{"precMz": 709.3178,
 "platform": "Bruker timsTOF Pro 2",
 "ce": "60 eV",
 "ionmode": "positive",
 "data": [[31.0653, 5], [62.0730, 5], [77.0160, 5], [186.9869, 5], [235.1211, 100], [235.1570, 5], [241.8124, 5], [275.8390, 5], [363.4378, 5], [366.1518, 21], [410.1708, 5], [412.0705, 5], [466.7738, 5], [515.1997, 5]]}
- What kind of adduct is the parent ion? [2M+Na]+
- What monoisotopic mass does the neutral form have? 343.1644
- Formula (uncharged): C17H21N5O3
- The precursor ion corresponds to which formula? C34H42N10NaO6+
- SMILES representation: COc1cc(C)nc(N2CCN(C(=O)c3cc(C4CC4)on3)CC2)n1
